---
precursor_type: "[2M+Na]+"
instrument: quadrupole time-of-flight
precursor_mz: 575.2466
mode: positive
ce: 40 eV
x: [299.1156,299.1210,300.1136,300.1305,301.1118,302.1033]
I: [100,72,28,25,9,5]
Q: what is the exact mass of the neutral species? 276.1296
MolecularFormula: C15H20N2OS
